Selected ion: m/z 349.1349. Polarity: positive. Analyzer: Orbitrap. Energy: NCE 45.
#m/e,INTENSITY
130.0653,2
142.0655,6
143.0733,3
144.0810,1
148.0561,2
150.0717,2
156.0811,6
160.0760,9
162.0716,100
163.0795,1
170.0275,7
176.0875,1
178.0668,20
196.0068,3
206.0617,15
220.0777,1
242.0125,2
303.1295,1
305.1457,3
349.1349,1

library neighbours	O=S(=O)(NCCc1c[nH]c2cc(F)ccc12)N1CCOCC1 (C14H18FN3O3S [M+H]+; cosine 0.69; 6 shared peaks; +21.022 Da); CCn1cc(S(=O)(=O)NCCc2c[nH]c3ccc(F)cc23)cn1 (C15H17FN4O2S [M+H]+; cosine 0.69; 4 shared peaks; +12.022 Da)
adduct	[M+H]+
formula	C21H17FN2O2
precursor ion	C21H18FN2O2+
rdbe	14
class	Indolyl carboxylic acids and derivatives
groups	carboxylic acid, benzene ring, pyridine, indole, aryl fluoride
smiles	Cc1c(Cc2ccc3ccccc3n2)c2cc(F)ccc2n1CC(=O)O
